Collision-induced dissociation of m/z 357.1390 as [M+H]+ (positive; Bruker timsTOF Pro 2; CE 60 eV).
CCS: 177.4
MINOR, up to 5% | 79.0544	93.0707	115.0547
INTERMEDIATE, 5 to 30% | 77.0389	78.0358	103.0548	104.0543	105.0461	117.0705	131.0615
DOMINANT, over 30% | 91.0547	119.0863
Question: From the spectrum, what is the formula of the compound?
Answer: C18H20N4O2S
Question: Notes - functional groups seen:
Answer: benzene ring; pyridine
Question: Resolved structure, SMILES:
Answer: CCn1c(-c2ccccn2)nnc1S(=O)(=O)Cc1cc(C)cc(C)c1
